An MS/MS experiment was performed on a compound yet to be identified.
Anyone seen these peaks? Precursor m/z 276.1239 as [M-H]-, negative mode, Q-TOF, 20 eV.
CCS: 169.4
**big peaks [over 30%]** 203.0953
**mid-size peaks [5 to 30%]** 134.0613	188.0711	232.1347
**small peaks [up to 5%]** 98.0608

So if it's [M-H]-, the molecule itself is 276.1239 + 1.0073 = 277.1312 Da.
Candidates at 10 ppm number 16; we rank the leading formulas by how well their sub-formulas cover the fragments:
C15H19NO4 -0.8 ppm, 100%
C9H20N5O3P +2.9 ppm, 100%
C8H19N7O2S -3.3 ppm, 100%
C8H16FN7O3 +4.7 ppm, 100%
Parsimony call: C15H19NO4 (-0.8 ppm, RDBE 7) beats C9H20N5O3P, which covers the fragments equally but needs more heteroatom kinds.
Candidate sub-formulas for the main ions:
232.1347 C14H18NO2-, loss of carbon dioxide (CO2)
203.0953 C12H13NO2-, loss of C3H5O2
188.0711 C11H10NO2-, loss of C4H8O2
134.0613 C8H8NO-, loss of C7H10O3
Here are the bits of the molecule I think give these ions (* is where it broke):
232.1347 *C1(C(=O)N(C)Cc2ccccc2OCC)CC1
203.0953 *Oc1ccccc1CN(C)C(=O)C1(*)CC1
134.0613 *Oc1ccccc1CN(*)C
Assigned: 1-{[(2-ethoxyphenyl)methyl](methyl)carbamoyl}cyclopropane-1-carboxylic acid / C15H19NO4 / CCOc1ccccc1CN(C)C(=O)C1(C(=O)O)CC1
